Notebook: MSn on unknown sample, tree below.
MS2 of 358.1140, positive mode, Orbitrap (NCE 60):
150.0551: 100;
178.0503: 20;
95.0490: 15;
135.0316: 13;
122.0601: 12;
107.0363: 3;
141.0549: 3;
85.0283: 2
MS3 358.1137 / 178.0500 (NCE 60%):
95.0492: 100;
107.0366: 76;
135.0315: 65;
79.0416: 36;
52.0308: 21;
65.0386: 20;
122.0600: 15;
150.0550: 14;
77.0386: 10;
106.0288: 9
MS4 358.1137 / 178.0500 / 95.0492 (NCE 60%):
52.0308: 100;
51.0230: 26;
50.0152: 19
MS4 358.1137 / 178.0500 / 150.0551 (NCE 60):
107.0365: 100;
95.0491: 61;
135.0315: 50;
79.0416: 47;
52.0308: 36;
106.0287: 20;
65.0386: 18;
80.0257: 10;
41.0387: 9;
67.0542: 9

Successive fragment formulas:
C15H20NO9+, minus C6H12O6 gives C9H8NO3+, minus C3HNO2 gives C6H7O+
C15H20NO9+, minus C6H12O6 gives C9H8NO3+, minus CO gives C8H8NO2+
Precursor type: [M+H]+
Which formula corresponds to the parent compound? C15H19NO9
Identify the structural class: Carbohydrates and carbohydrate conjugates
What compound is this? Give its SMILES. c12cc(OC)ccc1NC(=O)C(OC1OC(CO)C(O)C(O)C1O)O2
State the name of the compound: (2S,3R,4S,5S,6R)-2-[[(2R)-3-hydroxy-7-methoxy-2H-1,4-benzoxazin-2-yl]oxy]-6-(hydroxymethyl)oxane-3,4,5-triol
What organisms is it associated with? Zea mays
